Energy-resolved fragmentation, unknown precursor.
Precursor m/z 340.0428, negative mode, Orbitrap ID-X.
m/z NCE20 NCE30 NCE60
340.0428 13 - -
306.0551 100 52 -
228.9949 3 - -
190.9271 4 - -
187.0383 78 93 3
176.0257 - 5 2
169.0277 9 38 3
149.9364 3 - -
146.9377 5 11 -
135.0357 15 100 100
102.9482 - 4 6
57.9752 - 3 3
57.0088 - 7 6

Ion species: [M-H]-. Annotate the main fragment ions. 187.0383 C6H8ClN4O-. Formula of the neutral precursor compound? C13H13ClFN5OS. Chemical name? 2-[(4-chloro-1,5-dimethyl-1H-pyrazol-3-yl)carbonyl]-N-(4-fluorophenyl)hydrazinecarbothioamide. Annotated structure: Cc1c(Cl)c(C(=O)NNC(=S)Nc2ccc(F)cc2)nn1C.
